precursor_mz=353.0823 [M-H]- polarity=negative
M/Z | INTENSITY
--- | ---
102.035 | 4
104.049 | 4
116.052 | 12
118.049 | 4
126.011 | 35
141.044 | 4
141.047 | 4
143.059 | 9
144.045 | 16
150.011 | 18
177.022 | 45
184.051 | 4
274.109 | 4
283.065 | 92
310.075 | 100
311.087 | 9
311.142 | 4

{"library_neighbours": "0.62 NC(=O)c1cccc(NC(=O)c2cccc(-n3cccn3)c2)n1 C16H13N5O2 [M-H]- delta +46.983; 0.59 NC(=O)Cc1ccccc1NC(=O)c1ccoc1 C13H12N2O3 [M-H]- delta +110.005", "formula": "C18H15ClN4O2", "fragments": "311.087 C17H14ClN3O-; 310.075 C17H13ClN3O-; 177.022 C9H6ClN2-; 144.045 C9H6NO-; 116.052 C8H6N-", "neutral_losses": "CHNO (isocyanic acid) to 310.075", "smiles": "n1(-c2ccccc2Cl)cc(C(=O)NC(C(N)=O)c2ccccc2)cn1", "instrument": "Bruker timsTOF Pro 2", "collision_energy": "20/40/60 eV combined", "ccs": "196.0"}
